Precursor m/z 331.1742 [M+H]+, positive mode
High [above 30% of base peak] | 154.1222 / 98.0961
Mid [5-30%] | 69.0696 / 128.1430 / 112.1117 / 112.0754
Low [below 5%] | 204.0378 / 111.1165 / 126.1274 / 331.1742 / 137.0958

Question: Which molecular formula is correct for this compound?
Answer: C15H21F3N4O
Question: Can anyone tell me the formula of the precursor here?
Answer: C15H22F3N4O+
Question: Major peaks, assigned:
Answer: 204.0378 C7H5F3N3O+, 154.1222 C9H16NO+, 128.1430 C8H18N+, 112.1117 C7H14N+, 112.0754 C6H10NO+, 98.0961 C6H12N+, 69.0696 C5H9+
Question: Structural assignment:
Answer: CC1CCN(C(=O)NCc2nccc(C(F)(F)F)n2)CC1(C)C
Question: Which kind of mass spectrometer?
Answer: Orbitrap ID-X
Question: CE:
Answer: NCE 30
